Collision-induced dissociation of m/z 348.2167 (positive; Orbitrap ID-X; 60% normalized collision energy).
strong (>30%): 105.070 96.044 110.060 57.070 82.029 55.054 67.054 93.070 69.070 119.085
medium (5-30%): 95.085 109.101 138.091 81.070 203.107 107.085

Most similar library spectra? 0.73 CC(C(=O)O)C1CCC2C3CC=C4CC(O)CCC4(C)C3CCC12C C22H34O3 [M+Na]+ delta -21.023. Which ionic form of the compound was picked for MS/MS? [M+NH4]+. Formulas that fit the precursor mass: C20H26O4 (-0.7 ppm), C15H26F4O3 (+3.2 ppm), C10H28Cl2N8 (+4.5 ppm); 19 CHNOPSFCl formulas within 5 ppm. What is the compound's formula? C20H26O4. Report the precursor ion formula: C20H30NO4+. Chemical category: Prenol lipids / Diterpenoids. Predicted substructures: carboxylic acid, ketone, alcohol, benzene ring. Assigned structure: CC(C)(O)c1ccc2c(c1)C(=O)CC1C(C)(C(=O)O)CCCC21C. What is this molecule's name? 15-Hydroxy-7-oxodehydroabietic acid.
